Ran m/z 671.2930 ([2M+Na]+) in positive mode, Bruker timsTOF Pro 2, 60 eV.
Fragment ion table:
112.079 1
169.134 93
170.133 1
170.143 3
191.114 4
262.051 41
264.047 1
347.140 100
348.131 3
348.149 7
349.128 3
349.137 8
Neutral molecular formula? C16H24N2O3S. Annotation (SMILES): C=C(C)CN(C)C(=O)NC(C)CS(=O)(=O)c1ccc(C)cc1.
